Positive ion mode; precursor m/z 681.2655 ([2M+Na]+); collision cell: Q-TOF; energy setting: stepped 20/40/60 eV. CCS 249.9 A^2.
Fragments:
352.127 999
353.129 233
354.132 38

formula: C17H19N3O4
fragments: 352.127 C17H19N3NaO4+
